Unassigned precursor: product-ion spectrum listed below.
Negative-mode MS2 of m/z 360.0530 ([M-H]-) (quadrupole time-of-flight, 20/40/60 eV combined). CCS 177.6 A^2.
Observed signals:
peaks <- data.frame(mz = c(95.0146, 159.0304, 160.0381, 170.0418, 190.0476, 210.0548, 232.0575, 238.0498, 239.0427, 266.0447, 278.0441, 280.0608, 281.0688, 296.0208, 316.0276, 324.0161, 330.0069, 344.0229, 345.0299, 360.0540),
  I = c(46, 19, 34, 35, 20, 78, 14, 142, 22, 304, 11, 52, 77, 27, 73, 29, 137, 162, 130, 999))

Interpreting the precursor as [M-H]- gives M = 360.0530 + 1.0073, i.e. 361.0603 Da.
Formula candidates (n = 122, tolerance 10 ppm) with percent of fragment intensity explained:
C11H20ClNO8S +1.3 ppm, 94%
C10H20NO9PS +1.8 ppm, 92%
C15H14F3NO4S +2.0 ppm, 100%
The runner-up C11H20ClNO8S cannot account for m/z 324.0161, which C15H14F3NO4S explains as C14H8F2NO4S-.
Formula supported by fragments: C15H14F3NO4S, +2.0 ppm, RDBE 8.
How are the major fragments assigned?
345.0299 C14H10F3NO4S-, loss of a methyl radical (CH3)
344.0229 C14H9F3NO4S-, loss of CH4
330.0069 C13H7F3NO4S-, loss of C2H6
316.0276 C13H9F3NO3S-, loss of C2H4O
266.0447 C13H10F2NOS-, loss of C2H3FO3
160.0381 C7H5F3N-, loss of C8H8O4S
Fragment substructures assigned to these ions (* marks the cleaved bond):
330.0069 *Oc1ccc(S(=O)(=O)Nc2ccc(C(F)(F)F)cc2)cc1O*
160.0381 *Nc1ccc(C(F)(F)F)cc1
We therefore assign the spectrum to COc1ccc(S(=O)(=O)Nc2ccc(C(F)(F)F)cc2)cc1OC, a compound of formula C15H14F3NO4S.
